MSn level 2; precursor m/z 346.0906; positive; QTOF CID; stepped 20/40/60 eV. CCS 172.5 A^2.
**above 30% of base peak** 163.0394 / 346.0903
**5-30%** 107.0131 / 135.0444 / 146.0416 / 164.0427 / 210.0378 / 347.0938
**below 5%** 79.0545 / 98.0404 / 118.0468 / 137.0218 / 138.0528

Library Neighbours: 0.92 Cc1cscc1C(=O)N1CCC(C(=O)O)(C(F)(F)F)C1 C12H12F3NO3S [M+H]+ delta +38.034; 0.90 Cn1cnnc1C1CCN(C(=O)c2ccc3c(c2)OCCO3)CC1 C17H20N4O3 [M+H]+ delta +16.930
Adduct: [M+H]+
Formula: C15H14F3NO5
Name: 1-(2,3-dihydro-1,4-benzodioxine-6-carbonyl)-3-(trifluoromethyl)pyrrolidine-3-carboxylic acid
Smiles: c1cc(C(=O)N2CCC(C(=O)O)(C(F)(F)F)C2)cc2c1OCCO2
